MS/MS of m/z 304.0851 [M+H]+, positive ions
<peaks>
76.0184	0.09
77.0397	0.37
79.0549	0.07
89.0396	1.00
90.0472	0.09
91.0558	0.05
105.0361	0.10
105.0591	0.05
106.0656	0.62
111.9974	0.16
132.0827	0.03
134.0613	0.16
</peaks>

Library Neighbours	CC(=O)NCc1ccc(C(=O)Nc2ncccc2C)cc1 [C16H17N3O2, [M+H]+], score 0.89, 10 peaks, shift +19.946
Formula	C15H14ClN3O2
Diagnostic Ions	105.0361 = benzoyl; 91.0558 = benzyl/tropylium; 77.0397 = phenyl
Smiles	CC(=O)NCc1ccc(C(=O)Nc2ccc(Cl)cn2)cc1
Instrument	Bruker timsTOF Pro 2
Collision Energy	60 eV
Ccs	174.5
